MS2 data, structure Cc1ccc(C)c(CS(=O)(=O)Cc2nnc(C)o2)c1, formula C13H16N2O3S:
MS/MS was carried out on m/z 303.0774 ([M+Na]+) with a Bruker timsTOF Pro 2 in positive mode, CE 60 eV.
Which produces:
188.116 4
187.107 5
174.104 3
162.100 3
134.084 4
119.086 96
118.067 4
117.071 19
117.066 6
115.057 31
104.064 10
104.062 8
103.058 3
103.055 9
93.071 13
91.055 100
79.057 8
79.053 6
77.039 40
67.055 4
